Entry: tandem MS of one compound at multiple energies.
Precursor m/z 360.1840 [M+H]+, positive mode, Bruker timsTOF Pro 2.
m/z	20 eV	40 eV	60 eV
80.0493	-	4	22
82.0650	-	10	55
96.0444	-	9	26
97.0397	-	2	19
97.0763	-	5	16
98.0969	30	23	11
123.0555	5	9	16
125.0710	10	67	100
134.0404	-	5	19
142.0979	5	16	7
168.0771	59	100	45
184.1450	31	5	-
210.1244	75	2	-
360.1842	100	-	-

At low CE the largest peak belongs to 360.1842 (C18H23FN5O2+); by high CE, 125.0710 (C6H9N2O+) is largest.
FORMULA	C18H22FN5O2
SMILES	CC(C)N1C(=O)NC2CN(C(=O)NCc3ccc(C#N)c(F)c3)CCC21
